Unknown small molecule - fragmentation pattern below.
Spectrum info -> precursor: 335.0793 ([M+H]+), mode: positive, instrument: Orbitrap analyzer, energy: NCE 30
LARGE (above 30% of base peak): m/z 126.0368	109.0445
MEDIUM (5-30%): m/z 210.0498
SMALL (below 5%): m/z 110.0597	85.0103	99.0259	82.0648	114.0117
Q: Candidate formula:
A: C15H15FN4S2
Q: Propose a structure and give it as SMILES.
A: C(Nn1cnnc1SCc1ccccc1F)c1sccc1C
